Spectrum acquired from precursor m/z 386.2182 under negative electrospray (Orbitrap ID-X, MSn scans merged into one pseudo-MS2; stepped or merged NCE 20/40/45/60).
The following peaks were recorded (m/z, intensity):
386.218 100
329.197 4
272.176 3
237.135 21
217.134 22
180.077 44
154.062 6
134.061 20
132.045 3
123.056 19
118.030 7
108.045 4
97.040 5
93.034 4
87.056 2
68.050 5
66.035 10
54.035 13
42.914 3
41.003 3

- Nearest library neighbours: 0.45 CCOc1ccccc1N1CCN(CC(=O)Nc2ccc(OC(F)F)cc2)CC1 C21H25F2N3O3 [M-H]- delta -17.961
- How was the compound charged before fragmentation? [M-H]-
- Neutral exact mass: 387.2270
- What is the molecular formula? C20H29N5O3
- Main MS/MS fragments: 237.135 C11H17N4O2-; 217.134 C13H17N2O-; 180.077 C8H10N3O2-; 134.061 C8H8NO-; 123.056 C6H7N2O-
- Which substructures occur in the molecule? methoxy; tertiary amine; aniline nitrogen; benzene ring; piperazine; pyrimidine
- Candidate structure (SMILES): COc1ccccc1N1CCN(CCCNc2cc(=O)n(C)c(=O)n2C)CC1
- Chemical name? urapidil
